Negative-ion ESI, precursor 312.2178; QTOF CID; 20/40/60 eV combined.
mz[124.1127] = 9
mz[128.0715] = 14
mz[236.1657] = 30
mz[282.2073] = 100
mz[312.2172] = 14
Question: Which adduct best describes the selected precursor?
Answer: [M-H]-
Question: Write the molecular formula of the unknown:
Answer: C17H31NO4
Question: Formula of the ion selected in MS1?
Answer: C17H30NO4-
Question: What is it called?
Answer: N-(3-ethoxy-2,2-diethylcyclobutyl)-4-(hydroxymethyl)oxane-4-carboxamide
Question: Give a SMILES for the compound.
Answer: C1CC(CO)(C(=O)NC2CC(OCC)C2(CC)CC)CCO1
